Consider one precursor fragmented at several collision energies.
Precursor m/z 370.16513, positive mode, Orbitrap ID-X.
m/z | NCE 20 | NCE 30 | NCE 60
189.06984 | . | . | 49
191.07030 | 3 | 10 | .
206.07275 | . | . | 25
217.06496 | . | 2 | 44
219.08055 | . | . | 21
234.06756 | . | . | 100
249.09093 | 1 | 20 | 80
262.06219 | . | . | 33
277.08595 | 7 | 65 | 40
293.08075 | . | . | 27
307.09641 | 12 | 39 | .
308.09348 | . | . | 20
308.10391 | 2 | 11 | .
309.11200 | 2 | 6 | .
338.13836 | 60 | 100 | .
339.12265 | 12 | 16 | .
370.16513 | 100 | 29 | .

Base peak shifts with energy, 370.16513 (C21H24NO5+) first, then 234.06756 (C16H10O2+) at the top of the ramp.
adduct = [M+H]+
fragments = 339.12265 C20H19O5+, 338.13836 C20H20NO4+, 308.10391 C19H16O4+, 307.09641 C19H15O4+, 293.08075 C18H13O4+, 277.08595 C18H13O3+, 262.06219 C17H10O3+, 249.09093 C17H13O2+
formula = C21H23NO5
class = Organoheterocyclic compounds / Benzazepines
smiles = COc1cc2c(cc1O)C1(OC)Cc3ccc4c(c3C1N(C)CC2)OCO4
name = Fumaritridine
reported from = Fumaria rostellata
